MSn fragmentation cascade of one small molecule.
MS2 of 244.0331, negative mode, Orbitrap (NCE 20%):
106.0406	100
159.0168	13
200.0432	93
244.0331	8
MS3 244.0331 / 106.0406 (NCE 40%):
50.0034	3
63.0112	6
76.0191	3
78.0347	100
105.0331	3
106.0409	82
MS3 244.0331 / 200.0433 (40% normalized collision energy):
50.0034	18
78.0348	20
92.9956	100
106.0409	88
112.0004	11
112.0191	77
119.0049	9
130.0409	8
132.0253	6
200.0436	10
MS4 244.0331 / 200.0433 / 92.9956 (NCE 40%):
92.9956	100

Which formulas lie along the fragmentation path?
C9H5F3N3O2-, minus CO2 gives C8H5F3N3-
ADDUCT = [M-H]-
FORMULA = C9H6F3N3O2
SMILES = Cc1cc2nc(C(=O)O)cc(C(F)(F)F)n2n1
